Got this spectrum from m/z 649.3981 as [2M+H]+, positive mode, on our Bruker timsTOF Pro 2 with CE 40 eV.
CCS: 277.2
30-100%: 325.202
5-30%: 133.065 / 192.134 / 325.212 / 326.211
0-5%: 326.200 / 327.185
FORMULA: C19H24N4O
FRAGMENTS: 325.202 C19H25N4O+, 133.065 C9H9O+
SMILES: Cc1ccc(C(=O)N2CCC(c3n[nH]c(C4CC4)n3)CC2)c(C)c1
